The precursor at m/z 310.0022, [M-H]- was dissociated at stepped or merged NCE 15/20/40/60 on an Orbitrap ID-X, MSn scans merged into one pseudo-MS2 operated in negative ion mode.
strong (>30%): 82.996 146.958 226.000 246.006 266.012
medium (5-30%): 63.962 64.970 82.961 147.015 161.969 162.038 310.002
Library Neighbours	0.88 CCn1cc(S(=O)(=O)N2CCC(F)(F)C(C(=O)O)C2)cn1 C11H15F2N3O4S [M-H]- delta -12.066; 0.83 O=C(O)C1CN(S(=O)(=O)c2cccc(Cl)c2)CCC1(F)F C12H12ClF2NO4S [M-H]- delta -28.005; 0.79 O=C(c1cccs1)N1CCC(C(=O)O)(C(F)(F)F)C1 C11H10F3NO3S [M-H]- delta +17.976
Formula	C10H11F2NO4S2
Groups	carboxylic acid; sulfonamide; piperidine; thiophene
Smiles	O=C(O)C1CN(S(=O)(=O)c2ccsc2)CCC1(F)F
